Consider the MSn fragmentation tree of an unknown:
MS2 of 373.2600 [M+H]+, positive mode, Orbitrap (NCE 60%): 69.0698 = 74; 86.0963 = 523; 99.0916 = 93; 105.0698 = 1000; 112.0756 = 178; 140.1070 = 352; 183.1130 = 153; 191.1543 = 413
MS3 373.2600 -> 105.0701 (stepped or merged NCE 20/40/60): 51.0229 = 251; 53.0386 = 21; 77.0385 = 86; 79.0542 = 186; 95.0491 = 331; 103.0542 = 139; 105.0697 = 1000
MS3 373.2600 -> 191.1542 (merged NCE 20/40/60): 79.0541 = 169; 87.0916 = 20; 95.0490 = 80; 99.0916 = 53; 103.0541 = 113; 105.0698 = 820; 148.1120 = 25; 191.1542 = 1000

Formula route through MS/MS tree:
C21H33N4O2+ -(C13H24N4O2)-> C8H9+
C21H33N4O2+ -(C9H14N2O2)-> C12H19N2+
formula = C21H32N4O2
smiles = O=C(CCNC(=O)N1CCN(CCc2ccccc2)CC1)N1CCCCC1
